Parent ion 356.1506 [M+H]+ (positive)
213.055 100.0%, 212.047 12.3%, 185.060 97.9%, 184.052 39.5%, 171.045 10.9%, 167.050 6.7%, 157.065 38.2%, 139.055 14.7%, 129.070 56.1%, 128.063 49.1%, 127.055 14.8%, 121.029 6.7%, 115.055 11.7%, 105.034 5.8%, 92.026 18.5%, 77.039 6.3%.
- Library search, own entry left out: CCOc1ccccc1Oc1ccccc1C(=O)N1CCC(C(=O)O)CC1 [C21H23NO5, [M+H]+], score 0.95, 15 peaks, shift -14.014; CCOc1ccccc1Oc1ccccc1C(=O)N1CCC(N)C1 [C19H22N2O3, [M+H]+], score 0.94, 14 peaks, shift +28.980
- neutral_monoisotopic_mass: 355.1420
- Formulas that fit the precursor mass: C21H17N5O (0.0 ppm), C21H25NS2 (+1.4 ppm), C20H21NO5 (+3.8 ppm), C10H22F5N5OS (-9.0 ppm); 61 CHNOPSFCl formulas within 10 ppm
- Neutral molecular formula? C20H21NO5
- Give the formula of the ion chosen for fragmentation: C20H22NO5+
- Which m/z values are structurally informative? 105.034 = benzoyl; 77.039 = phenyl
- SMILES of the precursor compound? O(CC)c1ccccc1Oc1ccccc1C(=O)N1CCC(C(=O)O)C1
- Instrument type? Bruker timsTOF Pro 2
- CE: 60 eV
- CCS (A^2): 182.2
